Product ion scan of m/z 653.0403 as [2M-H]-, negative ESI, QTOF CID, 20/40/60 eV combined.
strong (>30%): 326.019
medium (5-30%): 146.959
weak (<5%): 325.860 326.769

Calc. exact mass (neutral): 327.0235
Anyone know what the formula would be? C13H13NO5S2
What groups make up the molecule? carboxylic acid; phenol; sulfonamide; benzene ring; thiophene
Top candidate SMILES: O=C(O)C(Cc1ccc(O)cc1)NS(=O)(=O)c1ccsc1
